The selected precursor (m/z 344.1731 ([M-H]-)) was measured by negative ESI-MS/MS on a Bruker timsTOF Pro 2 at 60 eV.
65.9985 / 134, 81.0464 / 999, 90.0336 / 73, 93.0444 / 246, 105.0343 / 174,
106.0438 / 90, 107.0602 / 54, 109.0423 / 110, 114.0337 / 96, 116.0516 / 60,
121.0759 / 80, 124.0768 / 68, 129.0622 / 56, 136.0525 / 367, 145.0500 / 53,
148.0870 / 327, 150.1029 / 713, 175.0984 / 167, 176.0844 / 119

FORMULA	C17H23N5O3
SMILES	CC(CC)c1cc(C(=O)N2CCCC(c3cc(C(N)=O)[nH]n3)C2)on1
